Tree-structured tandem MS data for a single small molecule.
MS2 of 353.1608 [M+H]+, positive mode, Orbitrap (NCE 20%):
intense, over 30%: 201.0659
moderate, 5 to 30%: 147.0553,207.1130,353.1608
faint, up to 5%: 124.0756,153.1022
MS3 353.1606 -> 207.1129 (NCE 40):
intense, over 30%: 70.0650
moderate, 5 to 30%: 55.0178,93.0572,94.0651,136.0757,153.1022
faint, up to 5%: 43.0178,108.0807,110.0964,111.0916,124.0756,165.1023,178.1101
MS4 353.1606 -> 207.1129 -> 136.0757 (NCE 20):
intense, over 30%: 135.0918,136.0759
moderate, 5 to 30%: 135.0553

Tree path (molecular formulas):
C19H21N4O3+ -(C8H6N2O)-> C11H15N2O2+ -(C3H5NO)-> C8H10NO+
formula	C19H20N4O3
name	3-{3-[2-(5-methyl-1,2-oxazol-3-yl)pyrrolidin-1-yl]-3-oxopropyl}-3,4-dihydroquinazolin-4-one
smiles	Cc1cc(C2CCCN2C(=O)CCn2cnc3ccccc3c2=O)no1
